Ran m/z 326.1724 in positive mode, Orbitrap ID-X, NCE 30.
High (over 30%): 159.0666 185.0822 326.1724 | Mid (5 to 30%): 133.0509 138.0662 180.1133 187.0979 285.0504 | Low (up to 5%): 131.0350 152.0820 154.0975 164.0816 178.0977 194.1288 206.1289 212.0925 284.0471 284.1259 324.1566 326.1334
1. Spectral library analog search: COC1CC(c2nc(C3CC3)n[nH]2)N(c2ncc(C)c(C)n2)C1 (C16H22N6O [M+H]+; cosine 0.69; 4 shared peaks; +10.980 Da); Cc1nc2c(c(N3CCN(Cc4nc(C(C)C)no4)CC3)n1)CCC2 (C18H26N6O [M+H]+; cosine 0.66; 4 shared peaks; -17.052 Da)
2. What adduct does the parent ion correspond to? [M+H]+
3. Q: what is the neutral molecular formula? C16H19N7O
4. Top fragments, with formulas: 206.1289 C11H16N3O+; 194.1288 C10H16N3O+; 187.0979 C10H11N4+; 185.0822 C10H9N4+; 180.1133 C9H14N3O+; 159.0666 C8H7N4+; 138.0662 C6H8N3O+; 133.0509 C6H5N4+
5. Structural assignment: c1(N2CCC(c3nn(C)c(=O)n3C3CC3)CC2)nccc(C#N)n1
